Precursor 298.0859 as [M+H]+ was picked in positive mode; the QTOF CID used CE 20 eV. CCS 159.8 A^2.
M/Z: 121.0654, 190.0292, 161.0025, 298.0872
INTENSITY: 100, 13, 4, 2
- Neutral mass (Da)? 297.0783
- Elemental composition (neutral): C12H15N3O4S
- Annotate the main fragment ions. 190.0292 C5H8N3O3S+; 161.0025 C4H5N2O3S+; 121.0654 C8H9O+
- Which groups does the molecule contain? methoxy; sulfonamide; benzene ring
- Predicted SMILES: COc1ccc(CNS(=O)(=O)c2c(N)noc2C)cc1
